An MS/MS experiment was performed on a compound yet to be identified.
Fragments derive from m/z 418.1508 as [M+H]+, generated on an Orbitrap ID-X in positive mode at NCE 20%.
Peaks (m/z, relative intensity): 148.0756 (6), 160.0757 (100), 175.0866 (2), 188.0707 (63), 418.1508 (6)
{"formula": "C22H19N5O4", "smiles": "CC1(c2cccc(-c3noc(CN4CCc5ccccc5C4=O)n3)c2)NC(=O)NC1=O"}
